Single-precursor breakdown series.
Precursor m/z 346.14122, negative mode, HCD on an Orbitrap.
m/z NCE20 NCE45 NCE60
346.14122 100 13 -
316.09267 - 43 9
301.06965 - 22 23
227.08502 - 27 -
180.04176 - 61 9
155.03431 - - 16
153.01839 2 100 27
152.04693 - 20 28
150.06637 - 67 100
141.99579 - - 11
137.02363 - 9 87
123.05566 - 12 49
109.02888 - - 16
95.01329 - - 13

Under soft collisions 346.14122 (C17H20N3O5-) leads; under hard collisions 150.06637 (C7H8N3O-) leads.
- Precursor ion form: [M-H]-
- Give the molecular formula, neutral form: C17H21N3O5
- Compound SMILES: COc1cc(C(=O)NCc2nc(=O)c(C)c(C)[nH]2)cc(OC)c1OC
